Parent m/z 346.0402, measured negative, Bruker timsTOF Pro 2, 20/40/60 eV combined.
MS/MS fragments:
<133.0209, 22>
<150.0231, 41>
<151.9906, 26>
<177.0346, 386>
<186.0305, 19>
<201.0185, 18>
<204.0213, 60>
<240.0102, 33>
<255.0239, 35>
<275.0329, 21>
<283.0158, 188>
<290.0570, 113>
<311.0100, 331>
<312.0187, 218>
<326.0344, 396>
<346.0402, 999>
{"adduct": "[M-H]-", "neutral_mass": "347.0473", "precursor_ion": "C16H10ClFN3O3-", "neutral_losses": "FH (hydrogen fluoride) to 326.0344", "formula": "C16H11ClFN3O3", "rdbe": "12", "smiles": "COc1ccc(Cl)cc1C(=O)Nc1cc2c(=O)[nH]cnc2cc1F"}
